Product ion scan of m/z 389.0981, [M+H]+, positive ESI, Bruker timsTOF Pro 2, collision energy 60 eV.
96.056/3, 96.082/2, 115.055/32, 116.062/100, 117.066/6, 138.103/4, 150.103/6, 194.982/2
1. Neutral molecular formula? C18H21BrN4O
2. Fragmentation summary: 150.103 C8H12N3+; 138.103 C7H12N3+; 116.062 C9H8+; 115.055 C9H7+
3. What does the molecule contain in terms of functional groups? amide, benzene ring, aryl bromide
4. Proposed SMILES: O=C(NCc1nnc2n1CCCCC2)C1(c2ccccc2Br)CC1
5. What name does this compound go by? 1-(2-bromophenyl)-N-({5H,6H,7H,8H,9H-[1,2,4]triazolo[4,3-a]azepin-3-yl}methyl)cyclopropane-1-carboxamide
